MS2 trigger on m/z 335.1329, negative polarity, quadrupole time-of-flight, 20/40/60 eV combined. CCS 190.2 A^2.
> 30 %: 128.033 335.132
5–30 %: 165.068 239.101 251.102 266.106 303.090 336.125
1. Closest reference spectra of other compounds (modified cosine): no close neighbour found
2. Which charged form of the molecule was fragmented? [M-H]-
3. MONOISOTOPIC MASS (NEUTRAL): 336.1398
4. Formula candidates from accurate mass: C16H18F2N4O2 (+1.2 ppm), C8H22F2N6O4S (+3.1 ppm), C14H20N6O2S (+9.9 ppm); 58 CHNOPSFCl formulas within 10 ppm
5. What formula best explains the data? C16H18F2N4O2
6. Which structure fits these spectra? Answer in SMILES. Cc1noc(CN2CCCCC2C(=O)Nc2cc(F)cc(F)c2)n1
